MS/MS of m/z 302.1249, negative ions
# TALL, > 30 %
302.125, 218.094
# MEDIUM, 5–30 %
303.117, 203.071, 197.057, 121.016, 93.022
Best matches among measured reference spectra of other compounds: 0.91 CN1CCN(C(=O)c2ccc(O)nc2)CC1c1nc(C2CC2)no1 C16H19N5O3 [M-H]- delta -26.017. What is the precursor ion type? [M-H]-. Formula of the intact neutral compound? C14H17N5O3. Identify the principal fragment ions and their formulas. 218.094 C11H12N3O2-. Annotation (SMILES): Cc1noc(C2CN(C(=O)c3ccc(O)nc3)CCN2C)n1. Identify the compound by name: 5-[4-methyl-3-(3-methyl-1,2,4-oxadiazol-5-yl)piperazine-1-carbonyl]pyridin-2-ol. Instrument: Bruker timsTOF Pro 2. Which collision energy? 20/40/60 eV combined. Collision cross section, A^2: 185.4.
